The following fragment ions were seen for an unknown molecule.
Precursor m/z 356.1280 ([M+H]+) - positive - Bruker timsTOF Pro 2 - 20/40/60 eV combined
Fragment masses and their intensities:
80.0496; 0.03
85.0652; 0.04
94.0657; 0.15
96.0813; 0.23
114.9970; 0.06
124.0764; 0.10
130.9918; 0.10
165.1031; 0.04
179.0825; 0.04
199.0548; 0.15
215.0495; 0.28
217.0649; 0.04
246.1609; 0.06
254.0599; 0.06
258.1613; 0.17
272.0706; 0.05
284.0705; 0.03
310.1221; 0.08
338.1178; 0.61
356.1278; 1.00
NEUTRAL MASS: 355.1202
NEUTRAL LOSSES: H2O (water) to 338.1178
FORMULA: C15H21N3O5S
SMILES: CC1C2CN(S(=O)(=O)c3cnn(C4CCOCC4)c3)C1(C(=O)O)C2
